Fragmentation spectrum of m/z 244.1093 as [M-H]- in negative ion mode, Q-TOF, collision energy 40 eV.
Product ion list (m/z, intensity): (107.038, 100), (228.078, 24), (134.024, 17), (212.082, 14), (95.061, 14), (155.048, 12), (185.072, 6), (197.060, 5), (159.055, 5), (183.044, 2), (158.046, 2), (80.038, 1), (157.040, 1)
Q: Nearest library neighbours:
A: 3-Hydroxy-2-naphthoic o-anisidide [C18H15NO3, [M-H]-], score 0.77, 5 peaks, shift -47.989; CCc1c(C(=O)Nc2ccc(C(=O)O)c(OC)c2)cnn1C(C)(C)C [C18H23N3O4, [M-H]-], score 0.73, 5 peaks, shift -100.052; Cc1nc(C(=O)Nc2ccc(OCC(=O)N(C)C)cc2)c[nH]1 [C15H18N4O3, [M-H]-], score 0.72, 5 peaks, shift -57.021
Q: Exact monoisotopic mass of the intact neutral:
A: 245.1164
Q: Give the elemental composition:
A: C13H15N3O2
Q: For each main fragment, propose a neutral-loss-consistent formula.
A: 228.078 C12H10N3O2-, 212.082 C12H10N3O-, 134.024 C7H4NO2-, 107.038 C6H5NO-, 95.061 C5H7N2-
Q: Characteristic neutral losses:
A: CH4O (methanol) to 212.082
Q: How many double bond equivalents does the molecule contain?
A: 8
Q: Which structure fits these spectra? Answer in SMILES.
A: CCc1cc(C(=O)Nc2ccccc2OC)[nH]n1
